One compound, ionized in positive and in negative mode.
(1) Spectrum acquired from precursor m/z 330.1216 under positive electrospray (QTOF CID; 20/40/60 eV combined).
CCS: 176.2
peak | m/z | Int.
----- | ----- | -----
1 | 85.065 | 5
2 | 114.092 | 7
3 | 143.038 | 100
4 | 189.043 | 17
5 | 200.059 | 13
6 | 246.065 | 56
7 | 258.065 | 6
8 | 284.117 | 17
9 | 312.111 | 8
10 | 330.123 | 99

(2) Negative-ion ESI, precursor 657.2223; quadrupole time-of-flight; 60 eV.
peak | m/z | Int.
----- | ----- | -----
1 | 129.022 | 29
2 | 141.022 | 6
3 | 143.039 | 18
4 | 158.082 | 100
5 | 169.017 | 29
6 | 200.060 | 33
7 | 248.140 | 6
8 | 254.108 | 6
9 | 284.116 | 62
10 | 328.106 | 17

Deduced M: 329.1143 from 330.1216 as [M+H]+, 329.1148 from 657.2223 as [2M-H]-.
Q: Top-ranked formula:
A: C14H20ClN3O4
Q: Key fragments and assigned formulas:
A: from the [2M-H]- precursor, 200.060 C8H11ClN3O-, 169.017 C7H6ClN2O-, 158.082 C7H12NO3-, 143.039 C6H8ClN2-, 129.022 C5H6ClN2-
Q: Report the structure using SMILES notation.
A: Cc1nn(CC(=O)N(CC(=O)O)C2CCOCC2)c(C)c1Cl
Q: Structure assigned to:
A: 2-[2-(4-chloro-3,5-dimethyl-1H-pyrazol-1-yl)-N-(oxan-4-yl)acetamido]acetic acid
